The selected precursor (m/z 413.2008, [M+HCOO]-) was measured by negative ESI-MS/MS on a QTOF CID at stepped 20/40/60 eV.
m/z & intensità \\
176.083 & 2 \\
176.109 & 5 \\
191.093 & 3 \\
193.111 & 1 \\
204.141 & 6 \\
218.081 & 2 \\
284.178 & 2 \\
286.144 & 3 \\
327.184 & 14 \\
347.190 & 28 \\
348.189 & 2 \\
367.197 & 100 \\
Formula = C18H26F2N4O2
Smiles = CC1CC(NC(=O)C2CC(F)(F)CCC2(C)C)C(=O)N1c1cnn(C)c1
